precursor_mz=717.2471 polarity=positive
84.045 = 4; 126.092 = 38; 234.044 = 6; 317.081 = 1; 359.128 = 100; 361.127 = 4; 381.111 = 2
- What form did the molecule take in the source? [2M+H]+
- What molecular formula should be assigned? C18H19ClN4O2
- Which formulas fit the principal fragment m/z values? 126.092 C7H12NO+; 84.045 C4H6NO+
- Name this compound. 2-(4-chlorophenyl)-N-[5-oxo-1-(propan-2-yl)pyrrolidin-3-yl]pyrimidine-4-carboxamide
- SMILES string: CC(C)N1CC(NC(=O)c2ccnc(-c3ccc(Cl)cc3)n2)CC1=O
- Instrument: Bruker timsTOF Pro 2
- Collision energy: stepped 20/40/60 eV
- CCS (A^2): 263.9
